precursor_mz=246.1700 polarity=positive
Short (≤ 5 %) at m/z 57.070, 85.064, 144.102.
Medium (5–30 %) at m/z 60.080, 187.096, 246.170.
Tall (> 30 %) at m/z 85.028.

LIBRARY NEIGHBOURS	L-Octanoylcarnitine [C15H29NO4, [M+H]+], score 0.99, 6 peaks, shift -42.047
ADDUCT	[M]+
FORMULA	C12H24NO4+
PRECURSOR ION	C12H24NO4+
NEUTRAL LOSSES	C3H9N (trimethylamine) to 187.096
CLASS	Quaternary ammonium salts
NP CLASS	Fatty acids; Fatty esters; Fatty acyl carnitines
SMILES	[N+](C)(C)(C)CC(CC(=O)O)OC(=O)CC(C)C
NAME	isovaleryl-l-carnitine
REPORTED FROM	Panax ginseng
INSTRUMENT	Orbitrap ID-X
COLLISION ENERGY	NCE 30%
